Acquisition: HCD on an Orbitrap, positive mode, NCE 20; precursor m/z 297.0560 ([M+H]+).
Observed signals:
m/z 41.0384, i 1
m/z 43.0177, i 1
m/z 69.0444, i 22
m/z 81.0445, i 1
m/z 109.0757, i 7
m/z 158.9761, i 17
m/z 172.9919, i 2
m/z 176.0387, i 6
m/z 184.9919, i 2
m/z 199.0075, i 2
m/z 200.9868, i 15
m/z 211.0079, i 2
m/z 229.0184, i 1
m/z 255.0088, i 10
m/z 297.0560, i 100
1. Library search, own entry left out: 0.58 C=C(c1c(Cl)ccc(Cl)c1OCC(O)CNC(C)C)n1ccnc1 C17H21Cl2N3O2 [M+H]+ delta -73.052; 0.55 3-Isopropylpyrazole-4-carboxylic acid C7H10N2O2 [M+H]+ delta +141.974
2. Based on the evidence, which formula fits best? C14H14Cl2N2O
3. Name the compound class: Benzylethers
4. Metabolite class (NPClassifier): Alkaloids > Histidine alkaloids > Imidazole alkaloids
5. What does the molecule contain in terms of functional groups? benzene ring, imidazole, aryl chloride
6. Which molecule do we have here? Enilconazole
7. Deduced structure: C=CCOC(Cn1ccnc1)c1ccc(Cl)cc1Cl
